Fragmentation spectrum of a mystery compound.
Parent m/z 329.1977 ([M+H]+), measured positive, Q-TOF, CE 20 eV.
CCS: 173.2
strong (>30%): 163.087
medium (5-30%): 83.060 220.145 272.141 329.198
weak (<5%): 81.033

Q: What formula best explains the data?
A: C18H24N4O2
Q: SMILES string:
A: Cn1ccnc1C1C(CNCc2ccco2)CCC(=O)N1C1CC1
Q: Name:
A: (5R,6S)-1-cyclopropyl-5-({[(furan-2-yl)methyl]amino}methyl)-6-(1-methyl-1H-imidazol-2-yl)piperidin-2-one
